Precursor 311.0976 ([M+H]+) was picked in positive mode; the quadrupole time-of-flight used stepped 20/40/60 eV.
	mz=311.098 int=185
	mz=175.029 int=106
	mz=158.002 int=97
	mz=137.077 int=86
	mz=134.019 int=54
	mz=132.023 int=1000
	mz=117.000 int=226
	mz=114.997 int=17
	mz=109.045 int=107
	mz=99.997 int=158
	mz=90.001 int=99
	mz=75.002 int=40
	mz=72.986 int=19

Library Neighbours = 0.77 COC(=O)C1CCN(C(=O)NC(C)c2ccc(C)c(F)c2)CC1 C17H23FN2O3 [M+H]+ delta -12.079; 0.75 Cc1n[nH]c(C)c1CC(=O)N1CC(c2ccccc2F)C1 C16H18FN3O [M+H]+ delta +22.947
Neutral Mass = 310.0900
Candidate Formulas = C8H18F3N2O5P (-0.7 ppm), C13H15FN4O2S (+1.1 ppm), C8H15F5N4OS (+5.3 ppm), C18H15ClN2O (+9.8 ppm); 60 CHNOPSFCl formulas within 10 ppm
Formula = C13H15FN4O2S
Precursor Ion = C13H16FN4O2S+
Fragments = 132.023 C3H6N3OS+; 109.045 C7H6F+; 99.997 C2H2N3S+
Smiles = COc1nnc(NC(=O)NC(C)(C)c2cccc(F)c2)s1
